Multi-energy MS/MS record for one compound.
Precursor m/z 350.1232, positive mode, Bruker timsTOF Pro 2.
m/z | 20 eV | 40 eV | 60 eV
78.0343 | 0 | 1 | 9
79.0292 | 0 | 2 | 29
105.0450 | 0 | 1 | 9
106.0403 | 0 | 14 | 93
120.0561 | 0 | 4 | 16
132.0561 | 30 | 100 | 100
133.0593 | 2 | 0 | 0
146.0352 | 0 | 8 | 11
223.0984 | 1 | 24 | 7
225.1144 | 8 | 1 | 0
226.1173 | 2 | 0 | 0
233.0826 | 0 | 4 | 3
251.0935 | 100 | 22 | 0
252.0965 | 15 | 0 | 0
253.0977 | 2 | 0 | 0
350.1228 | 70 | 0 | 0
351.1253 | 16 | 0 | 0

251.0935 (C14H11N4O+) is most intense at low collision energy but is overtaken by 132.0561 (C7H6N3+) at high collision energy.
ADDUCT: [M+H]+
FRAGMENTS: 251.0935 C14H11N4O+, 223.0984 C13H11N4+, 132.0561 C7H6N3+, 120.0561 C6H6N3+
FORMULA: C16H14F3N5O
NAME: 2-[({imidazo[1,2-a]pyrimidin-2-yl}methyl)amino]-N-(2,2,2-trifluoroethyl)benzamide
SMILES: O=C(NCC(F)(F)F)c1ccccc1NCc1cn2cccnc2n1
